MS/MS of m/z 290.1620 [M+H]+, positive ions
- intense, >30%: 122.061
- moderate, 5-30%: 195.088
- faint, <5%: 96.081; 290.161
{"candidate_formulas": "C12H24N3O3P (-2.8 ppm), C14H19N5O2 (+2.9 ppm), C14H27NOS2 (+4.6 ppm), C13H23NO6 (+7.6 ppm), C9H17F2N9 (-9.6 ppm); 13 CHNOPSFCl formulas within 10 ppm", "formula": "C14H19N5O2", "fragments": "195.088 C8H11N4O2+, 122.061 C7H8NO+", "groups": "amide; methoxy; pyrrolidine", "smiles": "COC1CN(C(=O)c2c(C)ccn2C)CC1c1c[nH]nn1", "instrument": "Bruker timsTOF Pro 2", "collision_energy": "20 eV"}
